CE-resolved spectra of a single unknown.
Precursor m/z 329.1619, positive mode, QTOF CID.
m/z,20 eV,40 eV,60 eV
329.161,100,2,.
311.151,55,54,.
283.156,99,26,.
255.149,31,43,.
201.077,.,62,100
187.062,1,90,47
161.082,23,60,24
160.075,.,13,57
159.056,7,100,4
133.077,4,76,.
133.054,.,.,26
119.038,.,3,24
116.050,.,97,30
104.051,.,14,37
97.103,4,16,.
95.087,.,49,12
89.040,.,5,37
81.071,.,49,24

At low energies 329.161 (C17H21N4O3+) dominates the spectrum; 201.077 (C10H9N4O+) does so at high energies.
{"adduct": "[M+H]+", "fragments": "311.151 C17H19N4O2+, 283.156 C16H19N4O+, 201.077 C10H9N4O+, 187.062 C9H7N4O+, 161.082 C8H9N4+, 160.075 C10H10NO+, 116.050 C8H6N+, 104.051 C7H6N+", "formula": "C17H20N4O3", "smiles": "C1CCCCC1(CC(=O)Nc1cccc(-n2ccnn2)c1)C(=O)O", "name": "1-({[3-(1H-1,2,3-triazol-1-yl)phenyl]carbamoyl}methyl)cyclohexane-1-carboxylic acid"}
